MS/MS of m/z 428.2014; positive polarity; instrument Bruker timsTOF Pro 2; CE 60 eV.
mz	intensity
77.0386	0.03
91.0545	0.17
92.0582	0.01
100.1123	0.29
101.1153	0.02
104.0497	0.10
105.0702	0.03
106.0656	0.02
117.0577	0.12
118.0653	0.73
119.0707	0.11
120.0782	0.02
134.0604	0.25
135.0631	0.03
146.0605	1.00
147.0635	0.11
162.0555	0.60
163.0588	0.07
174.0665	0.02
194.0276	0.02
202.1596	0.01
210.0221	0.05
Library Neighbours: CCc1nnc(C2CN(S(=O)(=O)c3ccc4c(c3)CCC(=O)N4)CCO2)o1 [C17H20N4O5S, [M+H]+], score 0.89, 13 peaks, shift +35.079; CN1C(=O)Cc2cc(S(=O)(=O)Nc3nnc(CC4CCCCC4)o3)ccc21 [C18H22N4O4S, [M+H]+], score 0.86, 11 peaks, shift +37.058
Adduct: [M+H]+
Formula: C23H29N3O3S
Precursor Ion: C23H30N3O3S+
Fragments: 210.0221 C9H8NO3S+; 146.0605 C9H8NO+; 134.0604 C8H8NO+; 118.0653 C8H8N+; 117.0577 C8H7N+; 104.0497 C7H6N+; 100.1123 C6H14N+; 91.0545 C7H7+
Smiles: c1cc2c(cc1S(=O)(=O)NCC(c1ccccc1)N1CCC(C)CC1)CCC(=O)N2
Name: N-[2-(4-methylpiperidin-1-yl)-2-phenylethyl]-2-oxo-1,2,3,4-tetrahydroquinoline-6-sulfonamide
